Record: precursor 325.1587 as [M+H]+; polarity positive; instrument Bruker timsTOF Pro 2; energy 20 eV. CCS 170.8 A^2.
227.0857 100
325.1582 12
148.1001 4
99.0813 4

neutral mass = 324.1508
formula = C16H24N2O3S
smiles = CCC(C)CC(=O)N1CCN(S(C)(=O)=O)c2ccccc2C1
